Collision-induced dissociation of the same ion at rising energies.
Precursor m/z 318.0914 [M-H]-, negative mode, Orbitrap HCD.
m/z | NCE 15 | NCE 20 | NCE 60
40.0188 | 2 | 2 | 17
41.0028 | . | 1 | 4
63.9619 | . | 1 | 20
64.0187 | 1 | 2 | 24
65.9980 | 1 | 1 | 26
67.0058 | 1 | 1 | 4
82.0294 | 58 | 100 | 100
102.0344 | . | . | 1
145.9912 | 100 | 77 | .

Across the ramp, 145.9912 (C4H4NO3S-) is the base peak at the low end and 82.0294 (C4H4NO-) at the high end.
- Give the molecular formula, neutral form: C15H17N3O3S
- Give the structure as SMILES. CCCN(Cc1ccc(C#N)cc1)S(=O)(=O)Cc1ccno1
